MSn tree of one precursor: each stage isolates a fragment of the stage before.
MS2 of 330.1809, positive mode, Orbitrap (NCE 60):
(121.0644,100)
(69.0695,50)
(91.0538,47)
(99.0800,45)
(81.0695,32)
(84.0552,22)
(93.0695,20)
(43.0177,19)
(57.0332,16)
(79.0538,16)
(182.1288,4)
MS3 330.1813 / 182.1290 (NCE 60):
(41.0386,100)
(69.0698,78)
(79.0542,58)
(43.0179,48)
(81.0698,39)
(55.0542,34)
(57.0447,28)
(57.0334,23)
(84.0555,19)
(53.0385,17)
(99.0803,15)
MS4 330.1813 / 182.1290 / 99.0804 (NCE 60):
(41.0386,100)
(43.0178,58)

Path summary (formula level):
C18H24N3O3+, minus C9H8O2 gives C9H16N3O+, minus C3H5N3 gives C6H11O+
ADDUCT	[M+H]+
FORMULA	C18H23N3O3
SMILES	COc1ccccc1CC(=O)Nc1cnn(CC2CCOCC2)c1
